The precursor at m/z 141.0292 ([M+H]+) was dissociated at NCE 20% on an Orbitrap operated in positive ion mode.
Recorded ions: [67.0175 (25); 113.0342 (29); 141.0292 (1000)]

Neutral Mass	140.0222
Formula	C5H4N2O3
Smiles	O=C(O)c1n[nH]ccc1=O
